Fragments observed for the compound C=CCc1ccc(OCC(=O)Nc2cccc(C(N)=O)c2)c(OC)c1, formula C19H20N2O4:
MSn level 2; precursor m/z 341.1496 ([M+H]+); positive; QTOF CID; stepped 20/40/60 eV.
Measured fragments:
x = np.array([91.0545, 104.0623, 115.0546, 117.0703, 120.0447, 131.0506, 132.0545, 149.0697, 162.0678, 164.0829, 177.0916, 324.1228])
ab = np.array([21, 33, 21, 23, 25, 31, 29, 92, 100, 18, 73, 26])
Collision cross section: 190.1
